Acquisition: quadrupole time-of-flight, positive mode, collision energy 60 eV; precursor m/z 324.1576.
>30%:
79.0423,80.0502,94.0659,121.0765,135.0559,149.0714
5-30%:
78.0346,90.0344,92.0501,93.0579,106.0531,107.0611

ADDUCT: [M+H]+
PRECURSOR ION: C16H18N7O+
FRAGMENTS: 149.0714 C8H9N2O+; 135.0559 C7H7N2O+; 121.0765 C7H9N2+; 107.0611 C6H7N2+; 106.0531 C6H6N2+; 94.0659 C6H8N+; 80.0502 C5H6N+; 79.0423 C5H5N+
FORMULA: C16H17N7O
SMILES: Cc1nnnn1-c1cccc(NC(=O)c2ccc(N(C)C)nc2)c1
